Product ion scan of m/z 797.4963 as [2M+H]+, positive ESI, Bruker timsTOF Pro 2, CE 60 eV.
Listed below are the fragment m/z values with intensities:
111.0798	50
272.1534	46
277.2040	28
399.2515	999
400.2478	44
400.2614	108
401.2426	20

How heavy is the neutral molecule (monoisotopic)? 398.2430. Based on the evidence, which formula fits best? C21H30N6O2. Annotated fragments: 399.2515 C21H31N6O2+; 111.0798 C7H11O+. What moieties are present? amide, pyrrolidine, imidazole, pyrazole. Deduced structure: CCCC1(C(=O)NC2CN(C(=O)CCc3cn[nH]c3)CC2c2cncn2C)CC1.
